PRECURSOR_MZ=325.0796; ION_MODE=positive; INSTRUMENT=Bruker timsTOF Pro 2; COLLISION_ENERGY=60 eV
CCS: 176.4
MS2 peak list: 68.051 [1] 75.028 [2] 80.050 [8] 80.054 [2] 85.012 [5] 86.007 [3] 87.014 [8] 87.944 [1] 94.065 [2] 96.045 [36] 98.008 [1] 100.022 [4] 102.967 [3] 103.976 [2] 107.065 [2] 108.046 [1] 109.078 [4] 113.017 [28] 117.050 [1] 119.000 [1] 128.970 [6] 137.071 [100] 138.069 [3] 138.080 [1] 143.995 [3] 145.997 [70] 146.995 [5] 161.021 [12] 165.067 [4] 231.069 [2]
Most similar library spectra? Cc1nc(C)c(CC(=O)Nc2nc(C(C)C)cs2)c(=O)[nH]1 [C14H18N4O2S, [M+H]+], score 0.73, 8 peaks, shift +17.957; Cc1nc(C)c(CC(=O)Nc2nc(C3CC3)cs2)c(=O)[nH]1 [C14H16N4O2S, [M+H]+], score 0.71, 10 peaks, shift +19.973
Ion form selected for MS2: [M+H]+
Formulas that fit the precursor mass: C13H16N4O2S2 (+2.6 ppm), C11H18FN2O4PS (+4.4 ppm), C7H16ClF3N6OS (-7.3 ppm); 91 CHNOPSFCl formulas within 10 ppm
Deduce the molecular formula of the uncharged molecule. C13H16N4O2S2
Which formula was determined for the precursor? C13H17N4O2S2+
Give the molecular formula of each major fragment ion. 161.021 C5H9N2S2+; 145.997 C4H6N2S2+; 137.071 C7H9N2O+; 128.970 C4H3NS2+; 113.017 C4H5N2S+
Which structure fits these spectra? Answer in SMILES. CSc1sc(NC(=O)Cc2c(C)nc(C)[nH]c2=O)nc1C
Substance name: 2-(2,4-dimethyl-6-oxo-1,6-dihydropyrimidin-5-yl)-N-[4-methyl-5-(methylsulfanyl)-1,3-thiazol-2-yl]acetamide
